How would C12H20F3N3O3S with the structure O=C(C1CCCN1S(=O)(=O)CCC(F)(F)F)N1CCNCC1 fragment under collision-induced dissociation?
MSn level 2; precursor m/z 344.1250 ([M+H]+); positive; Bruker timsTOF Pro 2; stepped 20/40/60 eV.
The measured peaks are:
70.0660 / 26.0 = C4H8N+
77.0205 / 5.6 = C3H3F2+
87.0925 / 8.1 = C4H11N2+
166.0842 / 2.5
230.0462 / 76.3 = C7H11F3NO2S+
275.0677 / 5.5 = C8H14F3N2O3S+
344.1260 / 100.0 = C12H21F3N3O3S+
